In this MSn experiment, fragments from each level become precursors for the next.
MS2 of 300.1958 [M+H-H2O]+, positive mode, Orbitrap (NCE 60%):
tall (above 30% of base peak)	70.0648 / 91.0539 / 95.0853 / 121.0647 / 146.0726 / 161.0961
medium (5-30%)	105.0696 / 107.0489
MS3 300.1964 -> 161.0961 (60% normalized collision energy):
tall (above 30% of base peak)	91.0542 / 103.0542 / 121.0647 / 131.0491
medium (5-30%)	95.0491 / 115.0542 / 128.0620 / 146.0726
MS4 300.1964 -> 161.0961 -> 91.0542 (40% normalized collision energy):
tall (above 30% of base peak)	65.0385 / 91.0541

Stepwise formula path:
C19H26NO2+ -(C8H13NO)-> C11H13O+ -(C4H6O)-> C7H7+
1. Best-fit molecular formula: C19H27NO3
2. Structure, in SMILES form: COc1ccccc1C1CCCN1C(=O)CC1(O)CCCCC1
